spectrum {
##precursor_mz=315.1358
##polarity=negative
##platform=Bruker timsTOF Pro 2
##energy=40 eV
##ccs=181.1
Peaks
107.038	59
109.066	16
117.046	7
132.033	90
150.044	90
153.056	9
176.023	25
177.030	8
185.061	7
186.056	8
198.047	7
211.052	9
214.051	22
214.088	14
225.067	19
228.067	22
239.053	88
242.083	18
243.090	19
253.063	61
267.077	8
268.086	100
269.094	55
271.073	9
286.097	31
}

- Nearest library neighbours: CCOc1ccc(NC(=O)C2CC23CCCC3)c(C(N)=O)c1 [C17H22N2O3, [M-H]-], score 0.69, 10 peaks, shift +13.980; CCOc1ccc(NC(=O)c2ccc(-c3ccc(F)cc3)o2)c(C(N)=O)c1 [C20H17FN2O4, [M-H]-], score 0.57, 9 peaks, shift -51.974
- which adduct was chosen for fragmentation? [M-H]-
- If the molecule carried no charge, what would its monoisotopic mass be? 316.1423
- Molecular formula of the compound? C17H20N2O4
- Assigned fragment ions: 268.086 C15H12N2O3-; 150.044 C7H6N2O2-; 132.033 C7H4N2O-
- In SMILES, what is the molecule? CCCc1occc1C(=O)Nc1ccc(OCC)cc1C(N)=O
